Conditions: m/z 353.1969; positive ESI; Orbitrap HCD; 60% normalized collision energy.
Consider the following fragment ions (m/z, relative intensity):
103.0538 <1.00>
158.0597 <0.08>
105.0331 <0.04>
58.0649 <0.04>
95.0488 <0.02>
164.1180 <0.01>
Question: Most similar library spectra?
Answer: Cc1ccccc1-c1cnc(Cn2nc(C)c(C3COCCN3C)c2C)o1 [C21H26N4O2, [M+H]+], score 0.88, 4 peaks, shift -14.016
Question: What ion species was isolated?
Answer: [M+H]+
Question: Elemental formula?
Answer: C20H24N4O2
Question: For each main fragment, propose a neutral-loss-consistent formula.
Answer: 158.0597 C10H8NO+, 58.0649 C3H8N+
Question: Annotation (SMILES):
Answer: Cc1nn(Cc2ncc(-c3ccccc3)o2)c(C)c1C1COCCN1C
Question: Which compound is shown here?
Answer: 3-{3,5-dimethyl-1-[(5-phenyl-1,3-oxazol-2-yl)methyl]-1H-pyrazol-4-yl}-4-methylmorpholine
